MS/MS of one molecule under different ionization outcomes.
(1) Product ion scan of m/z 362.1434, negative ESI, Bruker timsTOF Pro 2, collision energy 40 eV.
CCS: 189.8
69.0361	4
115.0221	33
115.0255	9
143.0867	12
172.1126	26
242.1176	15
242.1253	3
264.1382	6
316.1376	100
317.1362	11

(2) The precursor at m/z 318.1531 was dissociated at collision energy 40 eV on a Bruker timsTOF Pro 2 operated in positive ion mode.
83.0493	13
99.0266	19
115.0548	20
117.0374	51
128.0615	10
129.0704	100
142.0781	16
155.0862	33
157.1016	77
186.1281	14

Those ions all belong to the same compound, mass 317.1452 from 362.1434 as [M+HCOO]-, 317.1458 from 318.1531 as [M+H]+.
Formula: C18H23NO2S
Fragments: from the [M+H]+ precursor, 157.1016 C12H13+, 155.0862 C12H11+, 129.0704 C10H9+, 117.0374 C5H9OS+, 115.0548 C9H7+
Smiles: O=C(NCC1C2CCc3ccccc3C21)C1(O)CCSCC1
Name: N-({1H,1aH,2H,3H,7bH-cyclopropa[a]naphthalen-1-yl}methyl)-4-hydroxythiane-4-carboxamide
